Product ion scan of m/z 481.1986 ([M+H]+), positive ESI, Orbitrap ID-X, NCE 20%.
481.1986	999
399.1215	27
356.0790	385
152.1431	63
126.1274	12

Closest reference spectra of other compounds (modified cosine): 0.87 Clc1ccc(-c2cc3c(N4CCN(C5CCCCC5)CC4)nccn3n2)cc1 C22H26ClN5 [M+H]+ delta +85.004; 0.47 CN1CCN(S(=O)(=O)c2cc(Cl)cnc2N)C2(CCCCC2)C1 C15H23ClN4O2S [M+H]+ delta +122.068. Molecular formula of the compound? C26H29ClN4O3. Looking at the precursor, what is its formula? C26H30ClN4O3+. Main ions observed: 356.0790 C18H15ClN3O3+, 152.1431 C10H18N+. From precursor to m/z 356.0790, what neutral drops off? C8H15N. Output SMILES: n1(-c2ccc(Cl)cc2)c(N2CCN(C3CCCCC3)CC2)nc2cc(C(=O)OC)ccc2c1=O.
